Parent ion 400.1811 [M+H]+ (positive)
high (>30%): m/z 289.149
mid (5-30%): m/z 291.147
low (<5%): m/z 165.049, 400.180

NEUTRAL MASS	399.1729
CANDIDATE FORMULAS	C18H19F2N9 (+1.7 ppm), C20H25N5O2S (+2.3 ppm), C12H26F5N5O2S (+2.7 ppm), C27H26ClN (-3.9 ppm); 92 CHNOPSFCl formulas within 10 ppm
FORMULA	C20H25N5O2S
FRAGMENTS	289.149 C15H21N4S+; 165.049 C8H9N2S+
SMILES	CCc1cc2c(N3CC4CN(C(=O)C5CCNC5=O)CC4(C)C3)ncnc2s1
INSTRUMENT	Bruker timsTOF Pro 2
COLLISION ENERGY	40 eV
CCS	192.1
